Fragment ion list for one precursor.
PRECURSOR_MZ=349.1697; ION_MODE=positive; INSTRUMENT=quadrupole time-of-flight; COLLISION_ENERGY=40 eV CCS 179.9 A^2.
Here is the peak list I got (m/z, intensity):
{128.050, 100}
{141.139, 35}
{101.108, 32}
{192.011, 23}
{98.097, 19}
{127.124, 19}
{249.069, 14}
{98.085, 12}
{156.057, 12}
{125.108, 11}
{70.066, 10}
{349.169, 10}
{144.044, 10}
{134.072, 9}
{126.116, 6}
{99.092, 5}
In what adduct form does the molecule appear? [M+H]+
Determine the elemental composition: C17H24N4O2S
Enter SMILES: C1CN(C(C)CNS(=O)(=O)c2cccc3cnccc23)CCN1C
Title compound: N-[2-(4-methylpiperazin-1-yl)propyl]isoquinoline-5-sulfonamide
